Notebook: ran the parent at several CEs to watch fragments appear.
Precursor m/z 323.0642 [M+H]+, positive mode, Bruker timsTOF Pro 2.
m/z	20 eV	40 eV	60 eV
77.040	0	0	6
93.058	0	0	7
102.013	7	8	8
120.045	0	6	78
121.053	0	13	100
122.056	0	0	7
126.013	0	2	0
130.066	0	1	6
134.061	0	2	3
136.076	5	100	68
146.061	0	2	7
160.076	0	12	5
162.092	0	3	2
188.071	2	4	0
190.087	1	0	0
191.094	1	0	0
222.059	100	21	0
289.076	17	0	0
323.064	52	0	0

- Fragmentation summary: 222.059 C11H12NO2S+, 160.076 C10H10NO+, 136.076 C8H10NO+, 120.045 C7H6NO+
- What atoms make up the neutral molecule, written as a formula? C13H14N4O2S2
- Tentative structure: COc1ccccc1N1CCC(Sc2nnc(N)s2)C1=O
